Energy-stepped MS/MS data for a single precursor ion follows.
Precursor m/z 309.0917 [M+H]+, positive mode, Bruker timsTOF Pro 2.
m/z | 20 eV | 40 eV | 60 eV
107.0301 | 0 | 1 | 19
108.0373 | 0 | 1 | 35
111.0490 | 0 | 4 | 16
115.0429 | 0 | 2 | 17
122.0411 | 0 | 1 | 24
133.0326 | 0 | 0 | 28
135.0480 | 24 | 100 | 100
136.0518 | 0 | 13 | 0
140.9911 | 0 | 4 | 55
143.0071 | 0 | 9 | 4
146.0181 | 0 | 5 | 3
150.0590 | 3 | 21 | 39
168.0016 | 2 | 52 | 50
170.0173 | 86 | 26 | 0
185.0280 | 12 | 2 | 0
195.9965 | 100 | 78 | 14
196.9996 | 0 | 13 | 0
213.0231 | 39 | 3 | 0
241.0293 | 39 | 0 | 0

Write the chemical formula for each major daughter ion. 241.0293 C9H7ClFN4O+
What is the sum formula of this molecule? C14H14ClFN4O
Structure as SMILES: CC1(NC(=O)c2cn(-c3cccc(Cl)c3F)nn2)CCC1
